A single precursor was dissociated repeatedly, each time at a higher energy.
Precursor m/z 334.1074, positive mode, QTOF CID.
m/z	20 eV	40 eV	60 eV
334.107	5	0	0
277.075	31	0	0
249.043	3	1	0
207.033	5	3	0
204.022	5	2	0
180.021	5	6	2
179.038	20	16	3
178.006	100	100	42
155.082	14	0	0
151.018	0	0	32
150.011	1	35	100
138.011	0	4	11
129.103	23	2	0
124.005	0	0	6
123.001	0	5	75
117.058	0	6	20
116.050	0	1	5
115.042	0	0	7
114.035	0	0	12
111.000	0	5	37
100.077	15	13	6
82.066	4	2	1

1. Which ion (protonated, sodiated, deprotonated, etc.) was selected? [M+H]+
2. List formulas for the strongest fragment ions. 155.082 C7H11N2O2+; 129.103 C6H13N2O+; 111.000 C6H4Cl+; 100.077 C5H10NO+
3. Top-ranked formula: C15H16ClN5O2
4. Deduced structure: CCNC(=O)C1CN(C(=O)c2cn(-c3cccc(Cl)c3)nn2)C1
